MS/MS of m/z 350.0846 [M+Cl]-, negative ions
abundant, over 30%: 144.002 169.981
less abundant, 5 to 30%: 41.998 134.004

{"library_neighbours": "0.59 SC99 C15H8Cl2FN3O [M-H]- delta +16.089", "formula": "C14H19ClFN3O2", "precursor_ion": "C14H19Cl2FN3O2-", "diagnostic_ions": "41.998 = cyanate", "smiles": "c1c(Cl)cc(F)cc1NC(=O)N1CCN(CC(C)O)CC1", "instrument": "Orbitrap ID-X", "collision_energy": "60% (normalized)"}
